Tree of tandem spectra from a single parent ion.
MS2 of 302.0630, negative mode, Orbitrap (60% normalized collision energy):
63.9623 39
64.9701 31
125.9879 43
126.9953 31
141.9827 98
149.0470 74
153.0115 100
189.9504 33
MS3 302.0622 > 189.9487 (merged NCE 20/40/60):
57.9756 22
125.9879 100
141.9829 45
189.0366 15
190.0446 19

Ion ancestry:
C13H17ClNO3S- -(C7H14N)-> C6H3ClO3S-
1. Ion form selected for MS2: [M-H]-
2. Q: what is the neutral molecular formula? C13H18ClNO3S
3. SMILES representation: CCOc1cc(S(=O)(=O)NC2CCCC2)ccc1Cl
